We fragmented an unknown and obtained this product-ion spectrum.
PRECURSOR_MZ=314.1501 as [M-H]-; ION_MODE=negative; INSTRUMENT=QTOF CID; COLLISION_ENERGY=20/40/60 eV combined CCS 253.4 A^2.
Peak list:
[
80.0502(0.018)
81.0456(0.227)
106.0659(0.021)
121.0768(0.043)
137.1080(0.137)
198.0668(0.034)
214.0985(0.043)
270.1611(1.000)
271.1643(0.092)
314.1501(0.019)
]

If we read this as [M-H]-, the neutral should be 314.1501 + 1.0073 = 315.1574 Da.
Accurate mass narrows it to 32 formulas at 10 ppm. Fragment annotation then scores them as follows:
C11H22N7O2P +0.4 ppm, 92%
C10H18FN9O2 +2.0 ppm, 94%
C17H21N3O3 -2.9 ppm, 94%
C8H23FN7O3P -3.3 ppm, 88%
C14H22FN3O4 -6.5 ppm, 90%
Rather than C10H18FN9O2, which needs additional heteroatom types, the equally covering C17H21N3O3 is selected (-2.9 ppm, RDBE 9).
Main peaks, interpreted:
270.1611 C16H20N3O-, loss of carbon dioxide (CO2)
214.0985 C12H12N3O-, loss of C5H8O2
137.1080 C8H13N2-, loss of C9H7NO3
121.0768 C7H9N2-, loss of C10H11NO3
81.0456 C4H5N2-, loss of C13H15NO3
Substructure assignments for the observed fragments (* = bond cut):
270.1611 *Cc1ccccc1NC(=O)c1cnn(C(C)(C)C)c1C
214.0985 *Cc1ccccc1NC(=O)c1cnn(*)c1C
137.1080 *c1cnn(C(C)(C)C)c1C
81.0456 *c1cnn(*)c1C
Identity: 2-[2-(1-tert-butyl-5-methyl-1H-pyrazole-4-amido)phenyl]acetic acid, C17H21N3O3, structure Cc1c(C(=O)Nc2ccccc2CC(=O)O)cnn1C(C)(C)C.
